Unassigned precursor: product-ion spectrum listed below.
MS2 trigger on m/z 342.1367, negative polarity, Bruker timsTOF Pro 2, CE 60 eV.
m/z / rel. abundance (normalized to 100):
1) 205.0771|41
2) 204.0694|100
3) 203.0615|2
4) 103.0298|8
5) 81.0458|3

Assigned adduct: [M-H]-. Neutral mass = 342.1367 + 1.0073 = 343.1440 Da.
49 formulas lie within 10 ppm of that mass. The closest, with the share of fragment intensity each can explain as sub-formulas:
C12H19ClFN9 +1.1 ppm, 100%
C17H18FN5O2 -1.4 ppm, 100%
C20H17N5O +1.9 ppm, 100%
C18H22N3O2P -2.9 ppm, 100%
C12H21N7O3S +3.8 ppm, 100%
Tied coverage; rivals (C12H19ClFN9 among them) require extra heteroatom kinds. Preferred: C20H17N5O, +1.9 ppm, RDBE 15.
Fragment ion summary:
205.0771 C14H9N2-, loss of C6H7N3O
204.0694 C14H8N2-, loss of C6H8N3O
Taken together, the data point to Cn1nccc1CNC(=O)c1cc(-c2ccncc2)nc2ccccc12 (C20H17N5O).
